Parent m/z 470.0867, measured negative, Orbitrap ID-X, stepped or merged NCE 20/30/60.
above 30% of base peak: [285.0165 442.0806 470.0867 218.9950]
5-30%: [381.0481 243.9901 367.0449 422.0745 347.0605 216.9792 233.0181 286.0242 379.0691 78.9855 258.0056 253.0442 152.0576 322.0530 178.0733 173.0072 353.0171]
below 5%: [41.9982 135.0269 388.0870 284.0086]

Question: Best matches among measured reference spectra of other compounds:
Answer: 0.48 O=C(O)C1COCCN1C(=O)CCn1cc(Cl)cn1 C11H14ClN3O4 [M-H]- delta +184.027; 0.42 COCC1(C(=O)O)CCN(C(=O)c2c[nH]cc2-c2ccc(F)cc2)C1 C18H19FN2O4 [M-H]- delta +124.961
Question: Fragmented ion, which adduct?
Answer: [M-H]-
Question: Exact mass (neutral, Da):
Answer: 471.0959
Question: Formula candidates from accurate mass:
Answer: C23H23ClN3O2PS (+0.6 ppm), C20H18N5O7P (-0.9 ppm), C18H17F4N7S2 (+3.6 ppm), C17H19F2N7O3S2 (-4.1 ppm); 183 CHNOPSFCl formulas within 5 ppm
Question: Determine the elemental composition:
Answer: C17H19F2N7O3S2
Question: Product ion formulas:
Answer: 152.0576 C5H6N5O-; 78.9855 CH3O2S-; 41.9982 CNO-
Question: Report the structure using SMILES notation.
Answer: Cc1nc(NC(=O)NCCc2nnn(CCF)n2)sc1-c1ccc(S(C)(=O)=O)c(F)c1
Question: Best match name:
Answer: NVP-QAV-572
